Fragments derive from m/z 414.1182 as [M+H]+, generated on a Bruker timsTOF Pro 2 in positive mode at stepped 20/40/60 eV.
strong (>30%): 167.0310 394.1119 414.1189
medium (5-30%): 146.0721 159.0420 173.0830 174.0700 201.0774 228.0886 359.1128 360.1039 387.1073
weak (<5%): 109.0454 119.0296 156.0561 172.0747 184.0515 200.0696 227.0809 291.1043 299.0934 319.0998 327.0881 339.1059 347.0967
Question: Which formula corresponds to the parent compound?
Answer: C20H14F3N5O2
Question: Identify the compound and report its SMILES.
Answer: O=C(Cc1cccc(C(F)(F)F)c1)Nc1ccc(-n2ncc3c(=O)[nH]cnc32)cc1
Question: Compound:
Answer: N-(4-{4-oxo-1H,4H,5H-pyrazolo[3,4-d]pyrimidin-1-yl}phenyl)-2-[3-(trifluoromethyl)phenyl]acetamide
